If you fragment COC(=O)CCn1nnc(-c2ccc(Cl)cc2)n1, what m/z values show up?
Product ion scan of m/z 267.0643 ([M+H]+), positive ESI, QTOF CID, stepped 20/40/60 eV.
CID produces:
strong (>30%): 87.0450 138.0112 267.0651
medium (5-30%): 111.0002 118.0532 181.0283
weak (<5%): 75.0243 99.0008 102.0345 104.0504 124.0075 125.0157 153.0219 195.0442
